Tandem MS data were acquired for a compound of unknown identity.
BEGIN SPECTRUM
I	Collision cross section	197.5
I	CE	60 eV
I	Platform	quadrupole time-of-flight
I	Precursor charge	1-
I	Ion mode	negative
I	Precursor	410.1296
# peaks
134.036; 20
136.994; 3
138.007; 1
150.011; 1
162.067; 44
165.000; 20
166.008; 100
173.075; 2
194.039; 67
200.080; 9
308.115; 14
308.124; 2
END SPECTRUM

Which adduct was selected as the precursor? [M-H]-. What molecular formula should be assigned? C20H21N5O3S. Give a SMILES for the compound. CCn1c(SCC(=O)Nc2cccc(N3CCCC3=O)c2)nnc1-c1ccco1.
